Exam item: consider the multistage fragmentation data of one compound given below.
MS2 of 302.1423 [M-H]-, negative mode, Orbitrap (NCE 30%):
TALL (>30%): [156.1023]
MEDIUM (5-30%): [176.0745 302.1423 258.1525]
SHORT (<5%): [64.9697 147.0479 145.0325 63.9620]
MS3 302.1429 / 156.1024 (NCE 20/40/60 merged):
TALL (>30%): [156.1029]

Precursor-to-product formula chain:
C14H24NO4S-, minus C6H10O2S gives C8H14NO2-
Deduce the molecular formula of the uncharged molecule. C14H25NO4S. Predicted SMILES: O=C(O)CCC1CCCN(S(=O)(=O)CCC2CCC2)C1.
